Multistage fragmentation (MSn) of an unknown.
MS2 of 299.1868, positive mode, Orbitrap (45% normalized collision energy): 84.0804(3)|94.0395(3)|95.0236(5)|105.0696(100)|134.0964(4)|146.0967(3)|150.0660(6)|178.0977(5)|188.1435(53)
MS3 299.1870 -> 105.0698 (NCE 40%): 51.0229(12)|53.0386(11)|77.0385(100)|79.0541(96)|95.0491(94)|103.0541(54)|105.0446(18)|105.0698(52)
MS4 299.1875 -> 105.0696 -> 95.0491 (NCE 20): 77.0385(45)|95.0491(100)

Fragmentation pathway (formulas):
C17H23N4O+ -(C9H14N4O)-> C8H9+
1. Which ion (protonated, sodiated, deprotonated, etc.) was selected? [M+H]+
2. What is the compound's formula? C17H22N4O
3. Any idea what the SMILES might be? O=C(NC1CCN(CCc2ccccc2)CC1)c1ccn[nH]1
